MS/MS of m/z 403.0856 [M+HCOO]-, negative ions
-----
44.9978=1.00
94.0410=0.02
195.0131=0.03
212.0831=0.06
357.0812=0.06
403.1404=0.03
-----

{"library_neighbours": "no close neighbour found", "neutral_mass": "358.0877", "formula": "C17H12F2N4O3", "fragments": "357.0812 C17H11F2N4O3-", "neutral_losses": "CH2O2 (formic acid from the adduct) to 357.0812", "rdbe": "13", "smiles": "c1cnc(NC(=O)c2cn3c4c(c(F)c(F)cc4c2=O)OCC3C)nc1", "instrument": "Orbitrap ID-X", "collision_energy": "stepped or merged NCE 15/20/60"}
